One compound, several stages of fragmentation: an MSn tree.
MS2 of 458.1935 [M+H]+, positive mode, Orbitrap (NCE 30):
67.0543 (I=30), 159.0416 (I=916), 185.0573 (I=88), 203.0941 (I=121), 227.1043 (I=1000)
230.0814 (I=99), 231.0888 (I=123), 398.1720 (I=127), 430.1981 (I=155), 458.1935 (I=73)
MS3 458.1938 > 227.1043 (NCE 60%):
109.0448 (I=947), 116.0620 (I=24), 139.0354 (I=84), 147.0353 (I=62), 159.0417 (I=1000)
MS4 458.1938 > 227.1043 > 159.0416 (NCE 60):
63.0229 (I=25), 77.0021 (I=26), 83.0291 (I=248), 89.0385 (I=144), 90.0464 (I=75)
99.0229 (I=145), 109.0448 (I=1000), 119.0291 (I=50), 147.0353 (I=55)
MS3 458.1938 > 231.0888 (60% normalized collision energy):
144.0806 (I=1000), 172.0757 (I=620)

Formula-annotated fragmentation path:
C26H27F3NO3+ -(C13H13NO3)-> C13H14F3+ -(C5H8)-> C8H6F3+
C26H27F3NO3+ -(C13H14F3)-> C13H13NO3+
Formula: C26H26F3NO3
Smiles: O=C(O)CC1CCc2c1[nH]c1ccc(OCc3ccc(C4CCCC4)c(C(F)(F)F)c3)cc21
Name: Etrasimod
